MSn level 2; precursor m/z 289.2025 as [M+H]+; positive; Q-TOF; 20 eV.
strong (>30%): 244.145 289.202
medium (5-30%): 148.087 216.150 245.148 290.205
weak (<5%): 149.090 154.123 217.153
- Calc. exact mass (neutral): 288.1950
- Molecular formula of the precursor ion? C16H25N4O+
- Exercise: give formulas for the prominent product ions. 244.145 C14H18N3O+, 216.150 C13H18N3+, 154.123 C9H16NO+, 148.087 C8H10N3+
- Give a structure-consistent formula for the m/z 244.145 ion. C14H18N3O+
- What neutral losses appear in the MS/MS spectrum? C2H7N (dimethylamine or ethylamine) to 244.145
- What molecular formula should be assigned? C16H24N4O
- What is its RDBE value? 7
- What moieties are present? amide, pyrimidine
- Inferred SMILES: CN(C)C(=O)C1(CNc2ccnc(C3CC3)n2)CCCC1
